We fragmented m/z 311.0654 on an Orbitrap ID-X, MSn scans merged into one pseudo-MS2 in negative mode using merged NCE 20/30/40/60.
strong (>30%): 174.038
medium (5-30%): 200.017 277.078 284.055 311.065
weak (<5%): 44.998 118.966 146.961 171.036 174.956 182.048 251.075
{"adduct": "[M-H]-", "formula": "C17H13FN2OS", "precursor_ion": "C17H12FN2OS-", "fragments": "200.017 C11H6NOS-; 174.038 C10H8NS-", "smiles": "c1(N)sc(-c2ccccc2)cc1C(=O)Nc1ccc(F)cc1"}
